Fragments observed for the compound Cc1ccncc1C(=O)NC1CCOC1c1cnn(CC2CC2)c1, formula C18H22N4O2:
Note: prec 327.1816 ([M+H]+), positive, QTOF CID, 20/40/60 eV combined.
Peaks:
| m/z | rel. int. | ion |
|---|---|---|
| 65.0387 | 55 |  |
| 92.0497 | 492 | C6H6N+ |
| 119.0606 | 30 | C7H7N2+ |
| 120.0448 | 999 | C7H6NO+ |
| 136.0872 | 112 | C7H10N3+ |
| 137.0716 | 39 | C7H9N2O+ |
| 148.0880 | 28 | C8H10N3+ |
| 154.0992 | 32 | C7H12N3O+ |
| 174.0920 | 68 | C11H12NO+ |
| 178.1342 | 29 | C10H16N3+ |
| 190.1345 | 359 | C11H16N3+ |
| 191.1181 | 59 | C11H15N2O+ |
| 205.0976 | 325 | C11H13N2O2+ |
| 208.1448 | 74 | C11H18N3O+ |
| 255.1239 | 61 | C14H15N4O+ |
| 273.1346 | 289 | C14H17N4O2+ |
| 297.1713 | 23 | C17H21N4O+ |
| 309.1707 | 116 | C18H21N4O+ |
| 327.1817 | 970 | C18H23N4O2+ |
